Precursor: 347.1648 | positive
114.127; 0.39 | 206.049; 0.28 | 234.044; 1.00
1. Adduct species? [M+H]+
2. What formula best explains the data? C16H22N6OS
3. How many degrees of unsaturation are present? 9
4. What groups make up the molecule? tertiary amine; pyrazole; thiazole
5. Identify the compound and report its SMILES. CN(C1CCCCC1)C(c1cnn(C)c1)c1sc2ncnn2c1O
6. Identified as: 5-[[cyclohexyl(methyl)amino](1-methyl-1H-pyrazol-4-yl)methyl][1,3]thiazolo[3,2-b][1,2,4]triazol-6-ol
7. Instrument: Orbitrap ID-X
8. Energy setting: 30% (normalized)
